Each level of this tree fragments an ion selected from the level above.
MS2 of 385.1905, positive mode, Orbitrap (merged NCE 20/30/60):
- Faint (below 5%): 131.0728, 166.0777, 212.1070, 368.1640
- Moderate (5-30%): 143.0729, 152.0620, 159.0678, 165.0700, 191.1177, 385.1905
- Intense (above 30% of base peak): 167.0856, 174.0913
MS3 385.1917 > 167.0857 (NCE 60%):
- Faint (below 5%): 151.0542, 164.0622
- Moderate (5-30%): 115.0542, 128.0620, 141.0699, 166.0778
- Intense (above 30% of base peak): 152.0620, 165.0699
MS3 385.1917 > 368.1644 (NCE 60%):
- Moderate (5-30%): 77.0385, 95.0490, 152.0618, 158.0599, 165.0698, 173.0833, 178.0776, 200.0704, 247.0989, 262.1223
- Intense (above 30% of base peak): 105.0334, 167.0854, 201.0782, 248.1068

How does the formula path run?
C25H25N2O2+ -(C12H14N2O2)-> C13H11+
C25H25N2O2+ -(H3N)-> C25H22NO2+
Which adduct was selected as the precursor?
[M+H]+
Neutral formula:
C25H24N2O2
Class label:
Diphenylmethanes
Assigned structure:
COc1ccc2[nH]cc(CCNC(=O)C(c3ccccc3)c3ccccc3)c2c1
